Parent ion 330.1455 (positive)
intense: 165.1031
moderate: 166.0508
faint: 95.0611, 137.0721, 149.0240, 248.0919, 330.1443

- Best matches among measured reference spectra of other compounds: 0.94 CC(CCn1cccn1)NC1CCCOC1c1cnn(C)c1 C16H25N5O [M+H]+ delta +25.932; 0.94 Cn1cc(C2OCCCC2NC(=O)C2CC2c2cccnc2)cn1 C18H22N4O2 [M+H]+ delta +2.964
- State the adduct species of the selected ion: [M+H]+
- Neutral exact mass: 329.1376
- Neutral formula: C17H19N3O4
- Fragment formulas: 166.0508 C8H8NO3+, 165.1031 C9H13N2O+, 149.0240 C8H5O3+
- Which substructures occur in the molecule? amide; benzene ring; pyrazole
- Identify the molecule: N-[(2R,3S)-2-(1-methyl-1H-pyrazol-4-yl)oxan-3-yl]-1,3-dioxaindane-4-carboxamide
- Structure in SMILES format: Cn1cc(C2OCCCC2NC(=O)c2cccc3c2OCO3)cn1
- MS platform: Bruker timsTOF Pro 2
- CE: 20 eV
- CCS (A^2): 178.3
